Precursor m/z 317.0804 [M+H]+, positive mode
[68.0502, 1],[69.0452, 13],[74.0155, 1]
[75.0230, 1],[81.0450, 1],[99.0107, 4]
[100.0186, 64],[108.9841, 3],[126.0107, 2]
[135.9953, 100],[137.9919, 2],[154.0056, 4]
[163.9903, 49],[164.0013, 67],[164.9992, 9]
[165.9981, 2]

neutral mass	316.0727
formula	C15H13ClN4O2
smiles	N#Cc1ccc(Cl)c(C(=O)NC2CC(O)C2n2cccn2)c1
instrument	Bruker timsTOF Pro 2
collision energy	60 eV
ccs	172.9
